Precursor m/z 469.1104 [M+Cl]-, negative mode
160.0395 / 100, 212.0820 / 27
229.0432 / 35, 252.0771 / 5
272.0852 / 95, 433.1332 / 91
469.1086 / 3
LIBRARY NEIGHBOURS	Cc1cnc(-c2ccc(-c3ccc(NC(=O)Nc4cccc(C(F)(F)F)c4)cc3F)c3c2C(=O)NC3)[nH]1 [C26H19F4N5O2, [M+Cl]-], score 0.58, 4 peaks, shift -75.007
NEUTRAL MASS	434.1413
CANDIDATE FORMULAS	C13H20F2N10O3S (+0.3 ppm), C23H22N4O3S (-0.6 ppm), C25H23ClN2O3 (+2.9 ppm), C12H24F2N6O7S (+3.4 ppm); 113 CHNOPSFCl formulas within 5 ppm
FORMULA	C23H22N4O3S
FRAGMENTS	433.1332 C23H21N4O3S-
RDBE	15
GROUPS	amide; thioether; benzene ring; pyridine
SMILES	O=C(CNC(=O)c1ccccc1)NCCSc1ccc(C(=O)Nc2ccccc2)cn1
NAME	N-PHENYL-6-({2-[2-(PHENYLFORMAMIDO)ACETAMIDO]ETHYL}SULFANYL)PYRIDINE-3-CARBOXAMIDE
INSTRUMENT	Orbitrap ID-X
COLLISION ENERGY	20% (normalized)
